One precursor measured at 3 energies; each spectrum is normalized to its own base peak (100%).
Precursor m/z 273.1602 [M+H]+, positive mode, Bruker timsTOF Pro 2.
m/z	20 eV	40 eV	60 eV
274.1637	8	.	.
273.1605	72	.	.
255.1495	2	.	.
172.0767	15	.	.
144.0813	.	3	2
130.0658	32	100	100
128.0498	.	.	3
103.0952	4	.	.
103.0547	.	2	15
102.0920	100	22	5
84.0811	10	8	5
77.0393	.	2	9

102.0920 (C5H12NO+) dominates at low energy and 130.0658 (C9H8N+) at high energy.
fragments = 172.0767 C11H10NO+; 130.0658 C9H8N+; 102.0920 C5H12NO+; 84.0811 C5H10N+
formula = C16H20N2O2
smiles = O=C(CCc1ccc2[nH]ccc2c1)N1CCCC1CO
name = 1-[2-(hydroxymethyl)pyrrolidin-1-yl]-3-(1H-indol-5-yl)propan-1-one
